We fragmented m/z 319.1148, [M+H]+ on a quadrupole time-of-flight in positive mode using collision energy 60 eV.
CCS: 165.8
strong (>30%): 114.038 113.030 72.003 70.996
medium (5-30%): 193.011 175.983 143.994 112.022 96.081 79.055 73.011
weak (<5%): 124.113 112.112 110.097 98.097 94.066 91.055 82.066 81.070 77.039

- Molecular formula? C13H22N2O3S2
- Write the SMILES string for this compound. Cc1nc(C)c(S(=O)(=O)N2CCCC(CCO)CC2)s1
- Which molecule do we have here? 2-{1-[(2,4-dimethyl-1,3-thiazol-5-yl)sulfonyl]azepan-4-yl}ethan-1-ol
